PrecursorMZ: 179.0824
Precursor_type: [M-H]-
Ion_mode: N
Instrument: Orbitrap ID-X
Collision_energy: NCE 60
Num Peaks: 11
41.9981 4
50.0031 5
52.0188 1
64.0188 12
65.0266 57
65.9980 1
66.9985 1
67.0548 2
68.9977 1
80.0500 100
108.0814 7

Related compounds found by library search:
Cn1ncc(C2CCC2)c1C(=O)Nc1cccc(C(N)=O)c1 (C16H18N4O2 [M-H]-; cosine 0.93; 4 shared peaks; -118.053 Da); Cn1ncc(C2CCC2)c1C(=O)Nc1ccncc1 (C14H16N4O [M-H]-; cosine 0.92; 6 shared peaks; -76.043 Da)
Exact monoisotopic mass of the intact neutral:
180.0899
Possible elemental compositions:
C9H12N2O2 (-1.1 ppm), C4H13ClN6 (+3.6 ppm)
Which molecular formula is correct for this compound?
C9H12N2O2
What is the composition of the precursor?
C9H11N2O2-
Identify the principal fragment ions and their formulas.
65.0266 C4H3N-; 64.0188 C4H2N-
Functional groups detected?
carboxylic acid; pyrazole
Putative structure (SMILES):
Cn1ncc(C2CCC2)c1C(=O)O
